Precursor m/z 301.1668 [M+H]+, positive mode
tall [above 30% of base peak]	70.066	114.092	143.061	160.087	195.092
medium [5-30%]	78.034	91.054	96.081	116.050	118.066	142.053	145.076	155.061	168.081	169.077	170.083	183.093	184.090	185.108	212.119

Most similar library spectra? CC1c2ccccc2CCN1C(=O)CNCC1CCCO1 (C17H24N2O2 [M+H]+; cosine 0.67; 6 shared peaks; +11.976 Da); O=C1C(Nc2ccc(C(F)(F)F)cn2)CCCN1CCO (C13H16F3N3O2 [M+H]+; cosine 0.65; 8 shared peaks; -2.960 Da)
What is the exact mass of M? 300.1586
Which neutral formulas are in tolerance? C14H25N2O3P (-2.5 ppm), C16H20N4O2 (+3.0 ppm), C15H25ClN2O2 (-3.1 ppm); 25 CHNOPSFCl formulas within 10 ppm
Anyone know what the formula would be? C16H20N4O2
Write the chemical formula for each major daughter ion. 195.092 C13H11N2+, 185.108 C12H13N2+, 169.077 C11H9N2+, 160.087 C9H10N3+, 145.076 C9H9N2+, 143.061 C9H7N2+, 114.092 C6H12NO+, 70.066 C4H8N+
Annotation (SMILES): Cc1cccc2c(NC3CCCN(CCO)C3=O)ncnc12
MS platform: Bruker timsTOF Pro 2
CE: 60 eV
Collision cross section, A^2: 173.1
